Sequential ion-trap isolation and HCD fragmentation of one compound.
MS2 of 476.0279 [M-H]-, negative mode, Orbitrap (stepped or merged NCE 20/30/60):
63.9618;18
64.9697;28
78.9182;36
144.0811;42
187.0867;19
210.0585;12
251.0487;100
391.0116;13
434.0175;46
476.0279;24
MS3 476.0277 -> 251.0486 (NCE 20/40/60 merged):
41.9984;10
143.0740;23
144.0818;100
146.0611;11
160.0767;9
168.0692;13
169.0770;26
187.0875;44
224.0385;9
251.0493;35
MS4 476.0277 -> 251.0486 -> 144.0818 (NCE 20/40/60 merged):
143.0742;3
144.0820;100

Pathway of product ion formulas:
C20H19BrN3O4S- -(C9H8BrNO)-> C11H11N2O3S- -(CHNO3S)-> C10H10N-
FORMULA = C20H20BrN3O4S
SMILES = o1nc(C)c(-c2ccc(C)c(S(=O)(=O)NCc3ccc(Br)cc3)c2)c1NC(C)=O
NAME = N-[4-(3-{[(4-BROMOPHENYL)METHYL]SULFAMOYL}-4-METHYLPHENYL)-3-METHYL-1,2-OXAZOL-5-YL]ACETAMIDE
